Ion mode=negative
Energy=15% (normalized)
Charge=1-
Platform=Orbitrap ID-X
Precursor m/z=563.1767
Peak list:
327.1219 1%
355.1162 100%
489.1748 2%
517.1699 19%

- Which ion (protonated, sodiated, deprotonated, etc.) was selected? [M+HCOO]-
- Chemical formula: C26H30O11
- SMILES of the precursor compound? c1cc(O)ccc1C1Oc2c(CC=C(C)C)c(OC3OC(CO)C(O)C(O)C3O)cc(O)c2C(=O)C1O
- Assigned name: Phellamurin
